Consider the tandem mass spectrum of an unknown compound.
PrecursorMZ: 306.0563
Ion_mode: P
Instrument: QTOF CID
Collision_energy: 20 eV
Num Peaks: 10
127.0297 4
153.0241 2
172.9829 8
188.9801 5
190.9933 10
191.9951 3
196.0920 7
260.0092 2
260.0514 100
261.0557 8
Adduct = [M+H]+
Neutral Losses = CH2O2 (formic acid (or H2O + CO)) to 260.0514
Formula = C12H16ClNO4S
Groups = carboxylic acid, sulfonamide, benzene ring, aryl chloride
Smiles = Cc1ccc(Cl)c(S(=O)(=O)NC(C(=O)O)C(C)C)c1
